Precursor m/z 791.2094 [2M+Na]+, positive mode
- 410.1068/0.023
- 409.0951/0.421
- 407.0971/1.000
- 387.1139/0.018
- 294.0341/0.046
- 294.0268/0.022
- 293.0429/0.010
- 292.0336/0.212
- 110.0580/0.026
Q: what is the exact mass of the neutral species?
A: 384.1088
Q: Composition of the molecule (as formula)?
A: C17H21ClN2O6
Q: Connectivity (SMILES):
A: COCC(C)(NC(=O)C1CC(=O)N(c2cc(Cl)ccc2OC)C1)C(=O)O
Q: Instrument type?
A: Bruker timsTOF Pro 2
Q: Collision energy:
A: 20/40/60 eV combined
Q: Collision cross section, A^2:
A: 257.8
